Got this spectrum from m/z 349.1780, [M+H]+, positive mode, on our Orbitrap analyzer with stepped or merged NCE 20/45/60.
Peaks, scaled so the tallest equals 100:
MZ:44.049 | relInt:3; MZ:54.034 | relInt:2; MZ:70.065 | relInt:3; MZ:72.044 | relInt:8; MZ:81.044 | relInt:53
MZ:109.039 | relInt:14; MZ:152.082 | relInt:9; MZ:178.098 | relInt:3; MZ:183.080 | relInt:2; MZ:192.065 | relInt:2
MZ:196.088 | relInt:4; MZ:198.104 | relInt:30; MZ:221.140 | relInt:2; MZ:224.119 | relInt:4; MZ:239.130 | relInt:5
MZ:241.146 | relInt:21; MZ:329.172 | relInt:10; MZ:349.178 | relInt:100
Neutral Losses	FH (hydrogen fluoride) to 329.172
Formula	C16H21FN6O2
Rdbe	9
Smiles	CC(C)c1nc(N2CCN(C(=O)Cn3cccn3)CC2)[nH]c(=O)c1F
